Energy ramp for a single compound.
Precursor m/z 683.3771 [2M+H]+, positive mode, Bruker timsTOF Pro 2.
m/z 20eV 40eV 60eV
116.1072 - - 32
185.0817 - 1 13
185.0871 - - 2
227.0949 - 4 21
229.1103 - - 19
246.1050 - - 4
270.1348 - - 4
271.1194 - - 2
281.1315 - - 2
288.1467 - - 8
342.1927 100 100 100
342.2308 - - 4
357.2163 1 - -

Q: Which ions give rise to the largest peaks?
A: 342.1927 C18H24N5O2+; 185.0817 C10H9N4+; 116.1072 C6H14NO+
Q: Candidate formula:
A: C18H23N5O2
Q: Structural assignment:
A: O1CCN(C(=O)CCc2c(C)nc3c(C#N)cnn3c2C)CC1CC
